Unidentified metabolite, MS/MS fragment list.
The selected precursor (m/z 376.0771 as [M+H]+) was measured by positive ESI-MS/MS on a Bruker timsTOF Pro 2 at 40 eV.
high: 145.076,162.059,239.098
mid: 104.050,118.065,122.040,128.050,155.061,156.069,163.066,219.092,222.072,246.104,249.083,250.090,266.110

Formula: C17H14FN3O4S
Smiles: O=C(O)Cc1cccc(NS(=O)(=O)c2cnn(-c3ccccc3F)c2)c1
